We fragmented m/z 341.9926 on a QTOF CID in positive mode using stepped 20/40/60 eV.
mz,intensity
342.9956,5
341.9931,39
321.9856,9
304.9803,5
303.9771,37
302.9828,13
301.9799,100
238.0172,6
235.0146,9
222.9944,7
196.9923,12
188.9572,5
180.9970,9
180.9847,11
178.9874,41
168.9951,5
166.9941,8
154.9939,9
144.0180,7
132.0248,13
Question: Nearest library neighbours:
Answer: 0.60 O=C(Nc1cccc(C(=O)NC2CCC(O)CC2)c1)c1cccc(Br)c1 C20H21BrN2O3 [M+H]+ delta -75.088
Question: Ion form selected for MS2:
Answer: [M+H]+
Question: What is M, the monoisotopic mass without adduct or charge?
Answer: 340.9849
Question: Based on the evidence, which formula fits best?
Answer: C10H7ClF3N3O3S
Question: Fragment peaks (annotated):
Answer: 321.9856 C10H7ClF2N3O3S+, 301.9799 C10H6ClFN3O3S+, 178.9874 C7H3ClF3+
Question: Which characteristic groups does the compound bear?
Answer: sulfonamide; benzene ring; trifluoromethyl; aryl chloride
Question: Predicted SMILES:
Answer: Cc1nc(NS(=O)(=O)c2ccc(Cl)cc2C(F)(F)F)no1
Question: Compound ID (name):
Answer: 4-chloro-N-(5-methyl-1,2,4-oxadiazol-3-yl)-2-(trifluoromethyl)benzene-1-sulfonamide
